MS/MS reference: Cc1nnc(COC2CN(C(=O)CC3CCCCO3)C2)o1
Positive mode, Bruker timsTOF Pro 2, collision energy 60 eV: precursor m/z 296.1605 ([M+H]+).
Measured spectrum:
high (> 30 %) | 67.0545 [C5H7+], 79.0551 [C6H7+], 85.0654 [C5H9O+]
mid (5–30 %) | 65.0393 [C5H5+], 77.0399 [C6H5+], 81.0705 [C6H9+], 82.0299 [C4H4NO+], 83.0500 [C5H7O+], 98.0479 [C4H6N2O+], 109.0644 [C7H9O+]
CCS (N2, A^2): 169.9
